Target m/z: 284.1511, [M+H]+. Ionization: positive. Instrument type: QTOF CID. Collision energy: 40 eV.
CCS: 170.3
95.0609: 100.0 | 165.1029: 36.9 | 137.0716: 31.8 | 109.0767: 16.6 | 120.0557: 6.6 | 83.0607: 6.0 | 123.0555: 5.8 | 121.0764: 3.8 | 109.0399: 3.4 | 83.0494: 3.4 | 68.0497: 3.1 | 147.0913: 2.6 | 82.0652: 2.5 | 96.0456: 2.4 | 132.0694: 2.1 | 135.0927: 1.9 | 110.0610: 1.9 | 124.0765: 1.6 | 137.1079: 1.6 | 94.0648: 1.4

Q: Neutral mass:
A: 283.1433
Q: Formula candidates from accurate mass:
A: C15H17N5O (+1.8 ppm), C14H22ClN3O (-4.6 ppm), C11H25NO5S (-5.4 ppm), C14H21NO5 (+6.5 ppm), C10H23FN3O3P (-8.1 ppm); 16 CHNOPSFCl formulas within 10 ppm
Q: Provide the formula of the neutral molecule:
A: C15H17N5O
Q: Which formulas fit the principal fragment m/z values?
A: 165.1029 C9H13N2O+, 137.0716 C7H9N2O+, 123.0555 C6H7N2O+, 121.0764 C7H9N2+, 120.0557 C6H6N3+, 109.0767 C6H9N2+, 95.0609 C5H7N2+, 83.0607 C4H7N2+
Q: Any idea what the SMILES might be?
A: Cn1cc(C2OCCCC2Nc2ccc(C#N)cn2)cn1
